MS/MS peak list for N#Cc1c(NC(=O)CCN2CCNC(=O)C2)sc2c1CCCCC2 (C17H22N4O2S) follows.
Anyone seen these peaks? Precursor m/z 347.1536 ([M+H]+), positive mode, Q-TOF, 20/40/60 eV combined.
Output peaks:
> {"mz": 85.0764, "int": 70}
> {"mz": 113.0715, "int": 100}
> {"mz": 319.1597, "int": 31}
> {"mz": 347.1543, "int": 97}
Ion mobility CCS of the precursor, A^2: 186.5
